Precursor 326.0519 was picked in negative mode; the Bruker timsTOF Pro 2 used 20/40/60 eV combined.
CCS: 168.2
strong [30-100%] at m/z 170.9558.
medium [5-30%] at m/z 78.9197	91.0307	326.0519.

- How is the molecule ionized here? [M-H]-
- State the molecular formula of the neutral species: C13H18BrN3O2
- Assign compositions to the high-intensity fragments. 170.9558 C5H4BrN2-, 91.0307 C5H3N2-, 78.9197 Br-
- List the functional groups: urea, pyridine, aryl bromide
- Which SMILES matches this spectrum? CCC1(NC(=O)Nc2ccncc2Br)CCOCC1
